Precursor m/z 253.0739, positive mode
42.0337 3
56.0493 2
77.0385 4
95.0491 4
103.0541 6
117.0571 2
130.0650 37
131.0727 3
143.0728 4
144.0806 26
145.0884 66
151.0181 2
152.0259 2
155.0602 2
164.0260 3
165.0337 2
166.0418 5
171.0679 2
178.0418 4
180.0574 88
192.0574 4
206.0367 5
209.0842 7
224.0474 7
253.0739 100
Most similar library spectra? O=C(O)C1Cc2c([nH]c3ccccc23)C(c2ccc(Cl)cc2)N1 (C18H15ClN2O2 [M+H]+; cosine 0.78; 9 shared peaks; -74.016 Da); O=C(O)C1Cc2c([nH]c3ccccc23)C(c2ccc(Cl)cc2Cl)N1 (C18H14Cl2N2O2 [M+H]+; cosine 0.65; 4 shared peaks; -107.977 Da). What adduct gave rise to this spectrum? [M+H]+. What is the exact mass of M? 252.0666. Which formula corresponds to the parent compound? C12H13ClN2O2. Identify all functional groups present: secondary amine, carbamate, benzene ring, piperidine, aryl chloride. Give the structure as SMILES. O=C1Nc2ccc(Cl)cc2C2(CCNCC2)O1. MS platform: Orbitrap ID-X, MSn scans merged into one pseudo-MS2. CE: NCE 20/30/40/60 merged.
